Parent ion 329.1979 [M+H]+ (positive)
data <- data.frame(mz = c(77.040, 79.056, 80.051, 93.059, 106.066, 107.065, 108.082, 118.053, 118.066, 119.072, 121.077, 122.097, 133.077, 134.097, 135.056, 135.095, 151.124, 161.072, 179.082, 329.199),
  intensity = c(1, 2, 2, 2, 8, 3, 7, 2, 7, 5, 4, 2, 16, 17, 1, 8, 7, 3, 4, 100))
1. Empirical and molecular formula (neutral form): C18H24N4O2
2. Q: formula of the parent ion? C18H25N4O2+
3. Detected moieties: amide; pyridine; pyrazole
4. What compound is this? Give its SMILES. CCc1cnccc1C(C)NC(=O)c1c[nH]nc1C1CCOCC1
5. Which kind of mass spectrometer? Bruker timsTOF Pro 2
6. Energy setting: stepped 20/40/60 eV
7. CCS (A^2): 188.3
